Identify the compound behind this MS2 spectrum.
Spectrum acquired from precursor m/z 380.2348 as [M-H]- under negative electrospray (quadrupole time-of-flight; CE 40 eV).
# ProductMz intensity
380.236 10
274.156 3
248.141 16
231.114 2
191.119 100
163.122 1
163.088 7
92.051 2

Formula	C23H31N3O2
Name	3-(2-{[1-(2,5-dimethylphenyl)ethyl]amino}acetamido)-N,N-diethylbenzamide
Smiles	N(CC)(CC)C(=O)c1cccc(NC(=O)CNC(C)c2cc(C)ccc2C)c1
